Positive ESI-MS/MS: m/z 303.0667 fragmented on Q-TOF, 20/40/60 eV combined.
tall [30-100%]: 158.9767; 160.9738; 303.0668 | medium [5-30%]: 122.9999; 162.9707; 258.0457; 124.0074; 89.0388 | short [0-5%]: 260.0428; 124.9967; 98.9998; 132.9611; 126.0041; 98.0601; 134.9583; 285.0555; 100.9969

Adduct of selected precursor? [M+H]+
Proposed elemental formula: C13H16Cl2N2O2
Degrees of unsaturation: 6
Propose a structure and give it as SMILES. NC(=O)C1(O)CCCN(Cc2ccc(Cl)cc2Cl)C1
